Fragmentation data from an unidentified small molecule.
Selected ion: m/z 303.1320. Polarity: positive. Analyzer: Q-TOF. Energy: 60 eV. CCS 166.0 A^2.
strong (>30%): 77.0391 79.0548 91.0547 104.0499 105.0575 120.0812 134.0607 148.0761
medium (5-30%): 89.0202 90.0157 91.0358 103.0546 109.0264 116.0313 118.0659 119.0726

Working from [M+H]+: M = 303.1320 - 1.0073 = 302.1247 Da.
Elemental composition C14H17F3N2O2 (+1.7 ppm, RDBE 6), picked from 38 formulas within 10 ppm.
Product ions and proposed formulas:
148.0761 C9H10NO+, loss of C5H8F3NO
120.0812 C8H10N+, loss of C6H8F3NO2
118.0659 C5H9FNO+, loss of C9H9F2NO
109.0264 C4H4F3+, loss of C10H14N2O2
105.0575 C7H7N+, loss of C7H11F3NO2
104.0499 C7H6N+, loss of C7H12F3NO2
91.0547 C7H7+, loss of C7H11F3N2O2
91.0358 C4H5F2+, loss of C10H13FN2O2
77.0391 C6H5+, loss of C8H13F3N2O2; phenyl
The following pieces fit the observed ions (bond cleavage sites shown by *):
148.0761 *C(=O)c1ccc(N(C)C)cc1
120.0812 *c1ccc(N(C)C)cc1
77.0391 *c1ccc(*)cc1
We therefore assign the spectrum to CN(C)c1ccc(C(=O)N2CCC(O)(C(F)(F)F)C2)cc1, a compound of formula C14H17F3N2O2.
